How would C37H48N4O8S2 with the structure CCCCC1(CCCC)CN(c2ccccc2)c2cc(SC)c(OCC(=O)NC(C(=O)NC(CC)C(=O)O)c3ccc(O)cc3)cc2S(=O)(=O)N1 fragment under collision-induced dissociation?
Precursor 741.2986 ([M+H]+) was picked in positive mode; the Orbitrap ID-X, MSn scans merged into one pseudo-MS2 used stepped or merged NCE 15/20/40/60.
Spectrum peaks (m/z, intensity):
610.2402; 84
506.2137; 97
461.1924; 43
447.1765; 37
241.0556; 41
240.0476; 100
236.0916; 27
208.0967; 27
195.0677; 41
162.0912; 60
107.0490; 25
98.0962; 30
